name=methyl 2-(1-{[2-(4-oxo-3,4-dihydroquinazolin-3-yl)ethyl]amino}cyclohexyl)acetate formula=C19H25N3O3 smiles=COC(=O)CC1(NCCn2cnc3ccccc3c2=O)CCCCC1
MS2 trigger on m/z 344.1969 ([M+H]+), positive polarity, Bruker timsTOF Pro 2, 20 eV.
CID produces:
95.0865	5
123.0811	4
155.1074	4
173.0714	84
190.0980	79
198.1495	3
270.1610	17
344.1972	100
Ion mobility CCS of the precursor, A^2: 182.5
